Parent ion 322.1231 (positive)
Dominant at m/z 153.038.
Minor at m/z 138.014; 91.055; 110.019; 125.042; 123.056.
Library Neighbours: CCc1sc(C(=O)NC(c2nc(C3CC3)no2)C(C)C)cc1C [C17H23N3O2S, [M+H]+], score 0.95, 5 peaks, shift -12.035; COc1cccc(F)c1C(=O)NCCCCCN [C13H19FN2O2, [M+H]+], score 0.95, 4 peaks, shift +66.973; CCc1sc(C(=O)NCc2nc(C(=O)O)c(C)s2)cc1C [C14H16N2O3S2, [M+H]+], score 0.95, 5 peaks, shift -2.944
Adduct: [M+H]+
Candidate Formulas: C12H18ClF2N5O (-3.0 ppm), C15H19N3O3S (+3.5 ppm), C8H19F3N5O3P (-6.0 ppm), C10H23ClF2N3O2P (-8.2 ppm); 53 CHNOPSFCl formulas within 10 ppm
Formula: C15H19N3O3S
Smiles: CCc1sc(C(=O)NC2(c3ncon3)CCOCC2)cc1C
Instrument: Bruker timsTOF Pro 2
Collision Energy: 40 eV
Ccs: 173.5
